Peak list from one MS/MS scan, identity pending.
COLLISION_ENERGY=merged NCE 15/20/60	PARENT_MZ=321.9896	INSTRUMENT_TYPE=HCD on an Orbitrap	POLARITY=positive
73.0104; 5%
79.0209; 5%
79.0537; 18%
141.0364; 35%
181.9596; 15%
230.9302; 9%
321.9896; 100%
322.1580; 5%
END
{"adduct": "[M+H]+", "formula": "C14H12BrNOS", "smiles": "S=c1nc(-c2ccc(Br)cc2)oc2c1CCCC2", "name": "2-(4-bromophenyl)-5,6,7,8-tetrahydro-4H-1,3-benzoxazine-4-thione"}
